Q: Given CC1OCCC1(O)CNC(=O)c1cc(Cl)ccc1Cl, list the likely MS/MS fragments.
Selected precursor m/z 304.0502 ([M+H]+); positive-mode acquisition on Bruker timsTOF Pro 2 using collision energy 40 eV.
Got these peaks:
ABUNDANT: m/z 97.066 172.957
LESS ABUNDANT: m/z 144.961
LOW ABUNDANCE: m/z 189.983
